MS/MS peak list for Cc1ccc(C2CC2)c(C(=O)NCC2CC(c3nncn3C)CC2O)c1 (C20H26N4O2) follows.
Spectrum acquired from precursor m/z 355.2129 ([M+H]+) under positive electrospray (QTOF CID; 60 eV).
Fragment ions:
- large, > 30 %: 91.055, 115.055, 116.063, 131.086
- medium, 5–30 %: 77.039, 79.054, 84.056, 103.055, 105.070, 128.062, 129.070, 146.072, 147.080, 159.081, 162.103
- small, ≤ 5 %: 110.072
CCS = 190.0
